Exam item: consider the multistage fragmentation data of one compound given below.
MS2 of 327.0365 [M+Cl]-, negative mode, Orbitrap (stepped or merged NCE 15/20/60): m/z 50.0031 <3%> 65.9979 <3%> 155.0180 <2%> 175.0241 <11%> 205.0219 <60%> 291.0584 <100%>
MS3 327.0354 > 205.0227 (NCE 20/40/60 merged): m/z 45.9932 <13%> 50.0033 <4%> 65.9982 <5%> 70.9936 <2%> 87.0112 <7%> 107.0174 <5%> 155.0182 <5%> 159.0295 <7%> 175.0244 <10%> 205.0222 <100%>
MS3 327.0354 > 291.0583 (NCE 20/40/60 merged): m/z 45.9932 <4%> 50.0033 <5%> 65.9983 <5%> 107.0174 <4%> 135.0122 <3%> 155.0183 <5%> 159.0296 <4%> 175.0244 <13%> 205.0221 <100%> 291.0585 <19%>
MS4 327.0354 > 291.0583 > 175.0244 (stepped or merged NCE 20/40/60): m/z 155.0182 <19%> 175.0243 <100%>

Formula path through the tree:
C11H11ClF3N2O4- -(C4H7ClO2)-> C7H4F3N2O2-
C11H11ClF3N2O4- -(ClH)-> C11H10F3N2O4-
Q: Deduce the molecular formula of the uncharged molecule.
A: C11H11F3N2O4
Q: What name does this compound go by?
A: Hydroxyflutamide
Q: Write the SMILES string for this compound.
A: N(C(=O)C(C)(C)O)c1ccc([N+](=O)[O-])c(C(F)(F)F)c1
